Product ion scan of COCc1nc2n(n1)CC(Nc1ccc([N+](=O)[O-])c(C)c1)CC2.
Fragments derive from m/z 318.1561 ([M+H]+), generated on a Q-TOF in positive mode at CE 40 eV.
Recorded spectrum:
95.0611[13] <C5H7N2+>
110.0720[11] <C5H8N3+>
119.0736[6] <C8H9N+>
122.0720[17] <C6H8N3+>
123.0797[11]
130.0657[9] <C9H8N+>
132.0806[10] <C9H10N+>
134.0722[10] <C7H8N3+>
136.0874[14] <C7H10N3+>
144.0811[15] <C10H10N+>
165.0666[14] <C8H9N2O2+>
191.0814[6] <C10H11N2O2+>
225.1130[14] <C13H13N4+>
239.1294[32] <C14H15N4+>
240.1369[100]
268.1191[22] <C14H14N5O+>
269.1259[14] <C14H15N5O+>
286.1299[15] <C14H16N5O2+>
